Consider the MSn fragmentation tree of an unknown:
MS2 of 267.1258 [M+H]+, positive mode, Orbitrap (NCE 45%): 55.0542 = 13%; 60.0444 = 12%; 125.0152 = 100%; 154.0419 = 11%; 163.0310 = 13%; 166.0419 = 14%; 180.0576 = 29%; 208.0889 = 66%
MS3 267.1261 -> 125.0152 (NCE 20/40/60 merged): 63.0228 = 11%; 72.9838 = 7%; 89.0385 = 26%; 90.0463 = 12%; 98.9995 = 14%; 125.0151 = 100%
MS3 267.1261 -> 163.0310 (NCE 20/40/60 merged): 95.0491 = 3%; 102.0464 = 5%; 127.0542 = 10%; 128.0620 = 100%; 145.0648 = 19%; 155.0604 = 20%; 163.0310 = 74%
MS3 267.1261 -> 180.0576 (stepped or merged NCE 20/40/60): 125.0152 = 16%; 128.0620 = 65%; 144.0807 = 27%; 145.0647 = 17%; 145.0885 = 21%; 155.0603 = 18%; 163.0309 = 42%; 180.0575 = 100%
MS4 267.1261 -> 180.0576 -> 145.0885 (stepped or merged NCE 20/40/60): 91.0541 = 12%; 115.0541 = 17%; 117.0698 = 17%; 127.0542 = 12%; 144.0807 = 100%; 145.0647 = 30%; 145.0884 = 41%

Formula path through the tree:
C14H20ClN2O+ -(C7H14N2O)-> C7H6Cl+
C14H20ClN2O+ -(C4H12N2O)-> C10H8Cl+
C14H20ClN2O+ -(C4H9NO)-> C10H11ClN+ -(Cl)-> C10H11N+
Formula	C14H19ClN2O
Smiles	CC(=O)NC1CCNC(Cc2ccc(Cl)cc2)C1
